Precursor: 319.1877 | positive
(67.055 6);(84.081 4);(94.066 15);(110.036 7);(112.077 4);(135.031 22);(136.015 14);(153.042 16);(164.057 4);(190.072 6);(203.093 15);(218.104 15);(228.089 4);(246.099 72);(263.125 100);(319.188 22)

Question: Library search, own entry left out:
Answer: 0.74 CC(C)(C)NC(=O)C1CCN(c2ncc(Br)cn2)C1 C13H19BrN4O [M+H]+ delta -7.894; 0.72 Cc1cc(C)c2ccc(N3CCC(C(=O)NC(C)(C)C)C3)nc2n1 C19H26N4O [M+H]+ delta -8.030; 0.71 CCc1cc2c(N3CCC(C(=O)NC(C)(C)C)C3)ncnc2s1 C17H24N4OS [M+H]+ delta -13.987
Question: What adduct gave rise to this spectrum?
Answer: [M+H]+
Question: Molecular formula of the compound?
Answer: C15H22N6O2
Question: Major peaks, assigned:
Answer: 263.125 C11H15N6O2+; 246.099 C11H12N5O2+; 135.031 C5H3N4O+
Question: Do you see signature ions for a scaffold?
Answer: 84.081 = tetrahydropyridinium (piperidine type)
Question: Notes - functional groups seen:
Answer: amide; piperidine; pyrazole; pyrimidine
Question: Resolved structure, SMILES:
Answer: C1(C(N)=O)CCCN(c2nc3c(cnn3C(C)(C)C)c(=O)[nH]2)C1
Question: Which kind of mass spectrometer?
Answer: Bruker timsTOF Pro 2
Question: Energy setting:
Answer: 20/40/60 eV combined
Question: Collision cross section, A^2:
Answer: 176.4
